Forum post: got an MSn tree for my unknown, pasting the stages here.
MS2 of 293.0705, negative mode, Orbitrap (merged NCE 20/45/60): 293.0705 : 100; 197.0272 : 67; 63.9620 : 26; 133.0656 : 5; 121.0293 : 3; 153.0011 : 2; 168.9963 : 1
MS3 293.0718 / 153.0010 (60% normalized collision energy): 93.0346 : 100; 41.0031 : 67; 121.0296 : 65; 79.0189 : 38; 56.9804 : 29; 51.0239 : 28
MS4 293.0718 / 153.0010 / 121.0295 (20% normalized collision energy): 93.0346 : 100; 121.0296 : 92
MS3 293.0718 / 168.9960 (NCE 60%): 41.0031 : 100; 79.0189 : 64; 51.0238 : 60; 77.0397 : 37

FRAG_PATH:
C12H13N4O3S-, minus C5H8N4O gives C7H5O2S-, minus S gives C7H5O2-
C12H13N4O3S-, minus C5H8N4 gives C7H5O3S-
adduct: [M-H]-
formula: C12H14N4O3S
smiles: C1CCOc2ccc(S(=O)(=O)Nc3cnnn3C)cc21
name: N-(1-methyl-1H-1,2,3-triazol-5-yl)-3,4-dihydro-2H-1-benzopyran-6-sulfonamide
